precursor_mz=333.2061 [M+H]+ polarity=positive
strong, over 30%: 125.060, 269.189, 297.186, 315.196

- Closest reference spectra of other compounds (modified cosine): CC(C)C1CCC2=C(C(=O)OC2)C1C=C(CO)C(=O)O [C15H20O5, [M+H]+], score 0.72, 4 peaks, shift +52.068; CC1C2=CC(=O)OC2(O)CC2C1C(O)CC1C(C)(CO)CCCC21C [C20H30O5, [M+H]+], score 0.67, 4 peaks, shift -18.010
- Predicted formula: C20H28O4
- Which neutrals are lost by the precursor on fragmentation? H2O (water) to 315.196, H4O2 (two waters) to 297.186
- RDBE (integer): 7
- Likely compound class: Lipids and lipid-like molecules > Prenol lipids > Diterpenoids
- Connectivity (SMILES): CC1CC(O)C2(C)C(C(=O)O)=CCCC2C1(C)CCc1ccoc1
- Title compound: 5-[2-(FURAN-3-YL)ETHYL]-8-HYDROXY-5,6,8A-TRIMETHYL-3,4,4A,6,7,8-HEXAHYDRONAPHTHALENE-1-CARBOXYLIC ACID
- Which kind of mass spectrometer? Orbitrap ID-X
- Which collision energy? 20% (normalized)
